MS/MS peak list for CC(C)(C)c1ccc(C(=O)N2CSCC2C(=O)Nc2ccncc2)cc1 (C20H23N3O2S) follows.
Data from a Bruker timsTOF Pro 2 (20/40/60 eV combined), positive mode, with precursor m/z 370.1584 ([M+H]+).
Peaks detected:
strong (>30%): 161.0969 95.0610
medium (5-30%): 370.1592 276.1059 146.0725
weak (<5%): 118.0782 105.0705 91.0548 133.1017 230.1181
CCS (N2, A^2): 202.5
